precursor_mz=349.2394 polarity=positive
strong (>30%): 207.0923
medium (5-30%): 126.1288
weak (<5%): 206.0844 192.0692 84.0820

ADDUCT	[M+H]+
FORMULA	C22H28N4
PRECURSOR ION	C22H29N4+
NAME	N-{[4-(1H-1,3-benzodiazol-1-yl)phenyl]methyl}-1-(propan-2-yl)piperidin-4-amine
SMILES	CC(C)N1CCC(NCc2ccc(-n3cnc4ccccc43)cc2)CC1
INSTRUMENT	Bruker timsTOF Pro 2
COLLISION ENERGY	40 eV
CCS	194.2
